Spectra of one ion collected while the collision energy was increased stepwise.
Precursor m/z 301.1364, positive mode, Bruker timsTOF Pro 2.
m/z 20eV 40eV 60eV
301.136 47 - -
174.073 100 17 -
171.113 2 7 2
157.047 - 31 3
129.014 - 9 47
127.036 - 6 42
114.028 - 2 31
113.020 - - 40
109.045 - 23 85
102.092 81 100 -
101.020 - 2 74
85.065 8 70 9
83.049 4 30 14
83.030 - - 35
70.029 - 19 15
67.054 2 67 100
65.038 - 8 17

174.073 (C8H10F2NO+) rules the low-energy spectrum, and 67.054 (C5H7+) rules the high-energy one.
ADDUCT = [M+H]+
FORMULA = C14H18F2N2O3
SMILES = O=C(NCCOc1ccc(F)cc1F)NCC1CCOC1
